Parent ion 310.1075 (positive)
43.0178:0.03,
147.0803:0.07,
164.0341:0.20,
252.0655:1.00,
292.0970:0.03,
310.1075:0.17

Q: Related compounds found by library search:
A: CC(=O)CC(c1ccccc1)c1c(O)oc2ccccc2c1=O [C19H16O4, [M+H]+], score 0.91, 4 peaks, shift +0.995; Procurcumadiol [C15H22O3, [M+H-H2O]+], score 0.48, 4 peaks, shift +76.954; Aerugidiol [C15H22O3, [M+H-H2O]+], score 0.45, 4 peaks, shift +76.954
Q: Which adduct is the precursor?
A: [M+H]+
Q: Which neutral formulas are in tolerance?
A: C8H19ClF3N5S (+0.1 ppm), C18H15NO4 (+0.4 ppm), C10H16F5NO4 (+0.9 ppm), C13H15F4NO3 (+4.6 ppm); 23 CHNOPSFCl formulas within 5 ppm
Q: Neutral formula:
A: C18H15NO4
Q: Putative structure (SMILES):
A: CC(=O)CC(c1ccccc1)c1c(O)c2ncccc2oc1=O
Q: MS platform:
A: Orbitrap ID-X
Q: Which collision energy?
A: NCE 15%
